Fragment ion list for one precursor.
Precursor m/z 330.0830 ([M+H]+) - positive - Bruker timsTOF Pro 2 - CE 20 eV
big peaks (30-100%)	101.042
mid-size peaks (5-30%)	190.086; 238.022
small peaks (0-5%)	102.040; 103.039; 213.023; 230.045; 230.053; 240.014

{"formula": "C14H19NO4S2", "groups": "ester, methoxy, sulfonamide, thioether, benzene ring", "smiles": "COC(=O)c1cccc(S(=O)(=O)NC2CCSCC2)c1C"}
